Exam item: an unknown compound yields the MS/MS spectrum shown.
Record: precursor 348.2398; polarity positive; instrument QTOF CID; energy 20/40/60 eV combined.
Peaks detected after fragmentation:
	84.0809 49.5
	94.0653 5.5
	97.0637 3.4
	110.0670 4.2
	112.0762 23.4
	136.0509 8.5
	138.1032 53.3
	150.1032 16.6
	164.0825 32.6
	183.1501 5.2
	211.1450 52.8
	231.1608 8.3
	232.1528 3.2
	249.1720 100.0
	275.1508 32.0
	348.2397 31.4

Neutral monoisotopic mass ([M+H]+): 348.2398 - 1.0073 = 347.2325 Da
Formula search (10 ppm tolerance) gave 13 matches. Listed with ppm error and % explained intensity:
C18H29N5O2 +1.1 ppm, 99%
C13H30ClN9 +3.6 ppm, 92%
C16H34N3O3P -3.6 ppm, 84%
C16H28F3N5 +8.2 ppm, 84%
Formula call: C18H29N5O2 | +1.1 ppm | RDBE 7
Can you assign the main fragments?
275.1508 C14H19N4O2+, loss of C4H11N
249.1720 C13H21N4O+, loss of C5H9NO
211.1450 C11H19N2O2+, loss of C7H11N3
164.0825 C8H10N3O+, loss of C10H20N2O
150.1032 C8H12N3+, loss of C10H18N2O2
138.1032 C7H12N3+, loss of C11H18N2O2
136.0509 C6H6N3O+, loss of C12H24N2O
112.0762 C6H10NO+, loss of C12H20N4O
84.0809 C5H10N+, loss of C13H20N4O2; tetrahydropyridinium (piperidine type)
Fragmentation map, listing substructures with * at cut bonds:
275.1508 *C(=O)N1CCCC(C(=O)Nc2[nH]nc(C3CC3)c2C)C1
249.1720 *N1CCCC(C(=O)Nc2[nH]nc(C3CC3)c2C)C1
211.1450 *C(=O)C1CCCN(C(=O)NCC(C)C)C1
164.0825 *C(=O)Nc1[nH]nc(C2CC2)c1C
The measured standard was N3-(3-cyclopropyl-4-methyl-1H-pyrazol-5-yl)-N1-(2-methylpropyl)piperidine-1,3-dicarboxamide (C18H29N5O2), SMILES Cc1c(C2CC2)n[nH]c1NC(=O)C1CCCN(C(=O)NCC(C)C)C1.
Stereochemistry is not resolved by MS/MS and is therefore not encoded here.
